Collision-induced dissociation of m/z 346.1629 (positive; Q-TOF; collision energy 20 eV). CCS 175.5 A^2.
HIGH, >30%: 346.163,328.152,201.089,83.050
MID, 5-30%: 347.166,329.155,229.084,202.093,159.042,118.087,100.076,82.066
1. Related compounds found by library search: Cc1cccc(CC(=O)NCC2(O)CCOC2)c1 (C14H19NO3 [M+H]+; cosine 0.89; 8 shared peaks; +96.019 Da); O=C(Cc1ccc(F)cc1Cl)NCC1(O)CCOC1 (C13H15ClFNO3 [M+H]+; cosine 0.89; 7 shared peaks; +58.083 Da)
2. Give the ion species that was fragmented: [M+H]+
3. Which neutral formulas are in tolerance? C17H22F3NO3 (+1.3 ppm), C11H23F3N5O2P (+4.3 ppm), C10H28ClN7S2 (+5.8 ppm); 52 CHNOPSFCl formulas within 10 ppm
4. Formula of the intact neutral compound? C17H22F3NO3
5. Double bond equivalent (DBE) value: 6
6. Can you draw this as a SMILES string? C1CC(O)(CNC(=O)C(CC)Cc2ccc(C(F)(F)F)cc2)CO1
